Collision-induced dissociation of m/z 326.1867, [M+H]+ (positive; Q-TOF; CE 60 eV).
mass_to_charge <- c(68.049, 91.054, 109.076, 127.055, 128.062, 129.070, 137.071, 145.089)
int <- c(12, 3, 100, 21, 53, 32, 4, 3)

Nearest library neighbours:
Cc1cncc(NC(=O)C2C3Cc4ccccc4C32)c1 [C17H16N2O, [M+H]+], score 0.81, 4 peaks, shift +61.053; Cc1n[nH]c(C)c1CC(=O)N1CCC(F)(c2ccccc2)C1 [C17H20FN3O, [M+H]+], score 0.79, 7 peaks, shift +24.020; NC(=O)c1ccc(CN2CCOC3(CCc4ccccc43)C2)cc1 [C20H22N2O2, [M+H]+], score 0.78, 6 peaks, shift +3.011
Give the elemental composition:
C19H23N3O2
Main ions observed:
137.071 C7H9N2O+, 129.070 C10H9+, 128.062 C10H8+, 127.055 C10H7+, 109.076 C6H9N2+, 68.049 C4H6N+
Functional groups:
amide, benzene ring, morpholine, pyrazole
Predicted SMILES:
Cc1n[nH]c(C)c1CC(=O)N1CCOC2(CCc3ccccc32)C1
Annotated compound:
1-{2,3-dihydrospiro[indene-1,2'-morpholin]-4'-yl}-2-(3,5-dimethyl-1H-pyrazol-4-yl)ethan-1-one
